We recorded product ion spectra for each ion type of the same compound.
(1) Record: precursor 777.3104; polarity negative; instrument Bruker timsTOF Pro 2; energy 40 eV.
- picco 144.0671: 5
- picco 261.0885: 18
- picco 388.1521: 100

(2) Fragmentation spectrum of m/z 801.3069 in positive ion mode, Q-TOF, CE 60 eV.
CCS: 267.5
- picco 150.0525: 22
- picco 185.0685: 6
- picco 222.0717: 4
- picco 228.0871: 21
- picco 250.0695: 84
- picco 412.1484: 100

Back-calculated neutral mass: 389.1588 from 777.3104 as [2M-H]-; 389.1588 from 801.3069 as [2M+Na]+.
Provide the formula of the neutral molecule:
C19H23N3O6
Assign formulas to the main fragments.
from the [2M+Na]+ precursor, 412.1484 C19H23N3NaO6+; 185.0685 C9H10N2NaO+; 150.0525 C6H9NNaO2+
Title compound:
2-(4-{3-[3-(4-ethoxyphenyl)-1,2,4-oxadiazol-5-yl]propanoyl}morpholin-2-yl)acetic acid
Suggested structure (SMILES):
c1cc(-c2noc(CCC(=O)N3CCOC(CC(=O)O)C3)n2)ccc1OCC
